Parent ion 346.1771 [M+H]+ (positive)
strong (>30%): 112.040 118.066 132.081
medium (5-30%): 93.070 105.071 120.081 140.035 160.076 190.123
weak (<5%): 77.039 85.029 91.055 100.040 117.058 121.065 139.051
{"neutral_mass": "345.1689", "formula": "C18H23N3O4", "precursor_ion": "C18H24N3O4+", "fragments": "190.123 C12H16NO+, 160.076 C10H10NO+, 140.035 C6H6NO3+, 132.081 C9H10N+, 118.066 C8H8N+, 112.040 C5H6NO2+, 105.071 C8H9+, 93.070 C7H9+", "diagnostic_ions": "91.055 = benzyl/tropylium", "smiles": "Cc1cc(OCC(=O)NCc2ccccc2CN2CCOCC2)no1", "name": "2-[(5-methyl-1,2-oxazol-3-yl)oxy]-N-({2-[(morpholin-4-yl)methyl]phenyl}methyl)acetamide", "instrument": "Bruker timsTOF Pro 2", "collision_energy": "40 eV", "ccs": "171.4"}
